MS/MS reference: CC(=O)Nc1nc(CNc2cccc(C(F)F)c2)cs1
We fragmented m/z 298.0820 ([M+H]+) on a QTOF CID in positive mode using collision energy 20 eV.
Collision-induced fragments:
strong (>30%): 155.028 [C6H7N2OS+]
medium (5-30%): 258.070 [C13H12N3OS+] 216.060 113.017 [C4H5N2S+]
weak (<5%): 298.082 [C13H14F2N3OS+] 180.062
CCS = 163.6
